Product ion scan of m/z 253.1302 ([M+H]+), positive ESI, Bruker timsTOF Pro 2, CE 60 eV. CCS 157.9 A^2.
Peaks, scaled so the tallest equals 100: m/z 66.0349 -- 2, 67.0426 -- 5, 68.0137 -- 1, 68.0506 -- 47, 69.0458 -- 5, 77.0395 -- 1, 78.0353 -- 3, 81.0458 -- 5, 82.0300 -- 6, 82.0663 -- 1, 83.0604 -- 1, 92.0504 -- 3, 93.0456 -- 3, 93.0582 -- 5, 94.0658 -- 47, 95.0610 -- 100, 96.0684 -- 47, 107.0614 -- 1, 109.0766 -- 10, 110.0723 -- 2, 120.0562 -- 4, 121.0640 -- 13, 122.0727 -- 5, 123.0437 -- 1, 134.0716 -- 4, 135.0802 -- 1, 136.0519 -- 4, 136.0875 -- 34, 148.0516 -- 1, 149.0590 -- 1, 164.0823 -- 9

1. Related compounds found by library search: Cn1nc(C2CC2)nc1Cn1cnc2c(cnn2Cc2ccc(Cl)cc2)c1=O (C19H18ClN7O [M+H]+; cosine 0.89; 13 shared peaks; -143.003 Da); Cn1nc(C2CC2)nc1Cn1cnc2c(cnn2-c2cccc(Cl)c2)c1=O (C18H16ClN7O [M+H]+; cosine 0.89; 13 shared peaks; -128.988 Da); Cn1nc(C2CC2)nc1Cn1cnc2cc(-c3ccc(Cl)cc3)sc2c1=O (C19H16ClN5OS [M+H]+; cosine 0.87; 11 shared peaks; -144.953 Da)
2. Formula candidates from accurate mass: C11H16N4O3 (+2.7 ppm), C10H21ClN2O3 (-4.5 ppm), C10H20O7 (+8.0 ppm); 11 CHNOPSFCl formulas within 10 ppm
3. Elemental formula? C11H16N4O3
4. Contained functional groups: carboxylic acid, amide
5. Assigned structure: CN(CC(=O)O)C(=O)Cc1nc(C2CC2)nn1C
